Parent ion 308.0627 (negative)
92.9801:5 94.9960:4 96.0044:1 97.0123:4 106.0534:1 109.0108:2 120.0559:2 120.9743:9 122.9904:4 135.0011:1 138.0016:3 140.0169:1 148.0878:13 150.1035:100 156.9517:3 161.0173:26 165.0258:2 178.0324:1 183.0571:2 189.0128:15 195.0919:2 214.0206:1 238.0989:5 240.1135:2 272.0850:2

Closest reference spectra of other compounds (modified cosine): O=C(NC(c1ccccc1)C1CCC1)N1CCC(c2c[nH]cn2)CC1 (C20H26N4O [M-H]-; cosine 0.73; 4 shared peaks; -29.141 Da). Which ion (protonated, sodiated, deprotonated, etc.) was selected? [M-H]-. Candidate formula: C14H16ClN3OS. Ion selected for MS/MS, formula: C14H15ClN3OS-. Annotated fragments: 150.1035 C8H12N3-, 148.0878 C8H10N3-, 122.9904 C6H3OS-, 120.9743 C6HOS-, 92.9801 C5HS-. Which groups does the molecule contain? amide; piperidine; thiophene; imidazole; aryl chloride. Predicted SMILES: O=C(Cc1ccc(Cl)s1)N1CCCCC1c1ncc[nH]1. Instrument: Bruker timsTOF Pro 2. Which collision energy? 40 eV. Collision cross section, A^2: 171.7.
